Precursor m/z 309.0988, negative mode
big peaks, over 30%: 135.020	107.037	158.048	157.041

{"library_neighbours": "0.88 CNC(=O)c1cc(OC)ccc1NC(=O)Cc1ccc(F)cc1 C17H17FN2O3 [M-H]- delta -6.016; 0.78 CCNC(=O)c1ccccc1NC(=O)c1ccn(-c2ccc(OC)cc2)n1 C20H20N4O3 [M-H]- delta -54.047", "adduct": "[M-H]-", "neutral_mass": "310.1066", "formula": "C16H14N4O3", "fragments": "158.048 C9H6N2O-; 157.041 C9H5N2O-; 135.020 C6H3N2O2-", "smiles": "COc1ccc(-n2ccc(C(=O)Nc3cnccc3O)n2)cc1", "name": "N-(4-hydroxypyridin-3-yl)-1-(4-methoxyphenyl)-1H-pyrazole-3-carboxamide", "instrument": "Bruker timsTOF Pro 2", "collision_energy": "60 eV", "ccs": "238.8"}
